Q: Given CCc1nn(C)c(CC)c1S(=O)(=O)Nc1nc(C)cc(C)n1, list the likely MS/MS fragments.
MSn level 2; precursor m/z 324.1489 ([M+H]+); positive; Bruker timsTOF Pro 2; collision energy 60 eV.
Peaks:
70.0655;70 | 83.0606;61 | 95.0608;65 (C5H7N2+) | 107.0607;52 (C6H7N2+) | 109.0760;66 (C6H9N2+) | 111.0919;100 (C6H11N2+) | 137.1079;55 (C8H13N2+) | 139.1233;84 (C8H15N2+)
